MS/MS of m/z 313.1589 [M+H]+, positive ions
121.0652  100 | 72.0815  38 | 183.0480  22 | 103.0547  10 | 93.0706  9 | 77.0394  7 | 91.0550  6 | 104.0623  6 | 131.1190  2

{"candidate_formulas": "C15H24N2O3S (+2.8 ppm), C14H29ClO3S (-3.1 ppm), C10H22F2N6OS (-8.9 ppm); 34 CHNOPSFCl formulas within 10 ppm", "formula": "C15H24N2O3S", "diagnostic_ions": "91.0550 = benzyl/tropylium; 77.0394 = phenyl", "smiles": "CCCC(N)C(=O)N(C)C(C)c1ccc(S(C)(=O)=O)cc1", "instrument": "Bruker timsTOF Pro 2", "collision_energy": "40 eV", "ccs": "179.6"}
